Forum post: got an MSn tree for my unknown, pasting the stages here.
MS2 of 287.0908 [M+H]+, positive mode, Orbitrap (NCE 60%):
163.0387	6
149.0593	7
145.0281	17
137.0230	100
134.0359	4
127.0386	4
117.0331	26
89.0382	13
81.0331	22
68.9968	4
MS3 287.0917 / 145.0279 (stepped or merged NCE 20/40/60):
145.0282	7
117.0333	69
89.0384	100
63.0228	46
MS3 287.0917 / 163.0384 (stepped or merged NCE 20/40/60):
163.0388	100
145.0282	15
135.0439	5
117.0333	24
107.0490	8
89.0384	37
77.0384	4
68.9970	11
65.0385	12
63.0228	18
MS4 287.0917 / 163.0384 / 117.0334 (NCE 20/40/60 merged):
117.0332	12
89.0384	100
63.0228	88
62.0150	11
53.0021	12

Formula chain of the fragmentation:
C16H15O5+, minus C7H10O3 gives C9H5O2+
C16H15O5+, minus C7H8O2 gives C9H7O3+, minus CH2O2 gives C8H5O+
FORMULA: C16H14O5
SMILES: COc1cc(C=CC(=O)c2ccc(O)cc2O)ccc1O
NAME: Homobutein
